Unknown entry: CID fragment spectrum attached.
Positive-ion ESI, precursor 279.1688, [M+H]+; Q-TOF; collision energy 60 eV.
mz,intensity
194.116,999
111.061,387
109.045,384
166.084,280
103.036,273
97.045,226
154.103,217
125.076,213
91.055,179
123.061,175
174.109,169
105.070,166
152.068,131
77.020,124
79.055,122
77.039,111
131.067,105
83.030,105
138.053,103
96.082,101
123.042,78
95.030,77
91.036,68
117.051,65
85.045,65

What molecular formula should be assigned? C13H21F3N2O. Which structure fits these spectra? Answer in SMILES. CC1(C)CN(CC(=O)NC2CC2)CCC1C(F)(F)F. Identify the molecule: N-cyclopropyl-2-[3,3-dimethyl-4-(trifluoromethyl)piperidin-1-yl]acetamide.
